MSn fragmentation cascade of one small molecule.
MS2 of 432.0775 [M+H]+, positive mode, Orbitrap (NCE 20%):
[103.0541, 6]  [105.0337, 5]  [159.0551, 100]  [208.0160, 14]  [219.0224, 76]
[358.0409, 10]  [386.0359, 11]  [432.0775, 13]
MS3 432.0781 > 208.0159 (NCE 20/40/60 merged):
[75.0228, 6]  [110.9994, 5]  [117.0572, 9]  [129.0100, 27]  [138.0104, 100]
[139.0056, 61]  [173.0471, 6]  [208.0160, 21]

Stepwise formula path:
C20H19ClN3O4S+ -(C10H12N2O2S)-> C10H7ClNO2+
Determine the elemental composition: C20H18ClN3O4S. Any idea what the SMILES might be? CCOC(=O)CN(C(=O)CSc1nnc(-c2ccccc2)o1)c1ccc(Cl)cc1. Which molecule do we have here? ethyl (4-chloro{[(5-phenyl-1,3,4-oxadiazol-2-yl)sulfanyl]acetyl}anilino)acetate.
